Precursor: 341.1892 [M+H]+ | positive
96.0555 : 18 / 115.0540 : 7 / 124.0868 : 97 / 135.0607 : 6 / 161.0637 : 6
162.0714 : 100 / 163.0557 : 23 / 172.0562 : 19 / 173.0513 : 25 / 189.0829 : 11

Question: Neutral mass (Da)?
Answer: 340.1812
Question: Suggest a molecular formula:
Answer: C18H21FN6
Question: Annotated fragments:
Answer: 173.0513 C10H6FN2+, 172.0562 C11H7FN+, 162.0714 C10H9FN+, 124.0868 C6H10N3+, 96.0555 C4H6N3+
Question: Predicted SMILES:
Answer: CCn1nc(C)c(CN2CCc3[nH]cnc3C2c2ccc(F)cc2)n1
Question: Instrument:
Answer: Orbitrap ID-X
Question: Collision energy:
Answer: NCE 60%
